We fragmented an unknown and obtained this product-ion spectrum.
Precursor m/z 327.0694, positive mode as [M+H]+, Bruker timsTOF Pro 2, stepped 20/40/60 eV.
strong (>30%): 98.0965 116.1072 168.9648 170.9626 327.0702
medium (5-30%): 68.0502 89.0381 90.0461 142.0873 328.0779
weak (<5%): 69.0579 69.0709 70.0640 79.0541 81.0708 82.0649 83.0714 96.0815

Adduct [M+H]+ -> M = 327.0694 - 1.0073 = 326.0621 Da
Elemental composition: C14H19BrN2O2, -2.7 ppm, RDBE 6.
Explained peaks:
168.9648 C7H6Br+, loss of C7H14N2O2
142.0873 C7H12NO2+, loss of C7H8BrN
116.1072 C6H14NO+, loss of C8H6BrNO
98.0965 C6H12N+, loss of C8H8BrNO2
90.0461 C7H6+, loss of C7H14BrN2O2
89.0381 C7H5+, loss of C7H15BrN2O2
68.0502 C4H6N+, loss of C10H14BrNO2
The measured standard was N-[(4-bromophenyl)methyl]-3-(1-hydroxyethyl)pyrrolidine-1-carboxamide (C14H19BrN2O2), SMILES CC(O)C1CCN(C(=O)NCc2ccc(Br)cc2)C1.
